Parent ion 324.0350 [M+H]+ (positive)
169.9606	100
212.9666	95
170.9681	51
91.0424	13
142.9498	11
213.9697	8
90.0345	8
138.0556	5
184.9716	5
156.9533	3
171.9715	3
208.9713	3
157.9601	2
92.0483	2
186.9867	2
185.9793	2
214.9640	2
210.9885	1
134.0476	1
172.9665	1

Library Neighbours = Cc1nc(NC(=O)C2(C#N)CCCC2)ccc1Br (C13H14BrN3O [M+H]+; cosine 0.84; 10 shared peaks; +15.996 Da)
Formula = C13H14BrN3O2
Smiles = CCCc1cc(C(=O)NCc2cncc(Br)c2)no1
Name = N-[(5-bromopyridin-3-yl)methyl]-5-propyl-1,2-oxazole-3-carboxamide
Instrument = Bruker timsTOF Pro 2
Collision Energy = 40 eV
Ccs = 174.7
